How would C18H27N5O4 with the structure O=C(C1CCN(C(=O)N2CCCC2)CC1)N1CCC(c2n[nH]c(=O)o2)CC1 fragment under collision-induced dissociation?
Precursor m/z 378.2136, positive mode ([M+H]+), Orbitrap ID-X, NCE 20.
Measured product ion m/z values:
DOMINANT (above 30% of base peak): m/z 209.1285 [C11H17N2O2+], 263.1503 [C13H19N4O2+], 307.1403 [C14H19N4O4+], 325.1506, 378.2134 [C18H28N5O4+]
INTERMEDIATE (5-30%): m/z 98.0599 [C5H8NO+], 264.1343 [C13H18N3O3+]
MINOR (below 5%): m/z 196.0715 [C8H10N3O3+]
